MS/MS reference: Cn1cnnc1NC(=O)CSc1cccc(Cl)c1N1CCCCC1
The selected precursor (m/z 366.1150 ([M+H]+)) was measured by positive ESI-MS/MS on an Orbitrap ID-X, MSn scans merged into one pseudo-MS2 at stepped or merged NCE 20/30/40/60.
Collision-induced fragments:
intermediate [5 to 30%]: m/z 209.0840
dominant [over 30%]: m/z 55.0290 / 128.0275 / 156.0225 [C5H6N3OS+] / 167.0371 / 211.0997 / 251.0944 / 366.1144 [C16H21ClN5OS+]
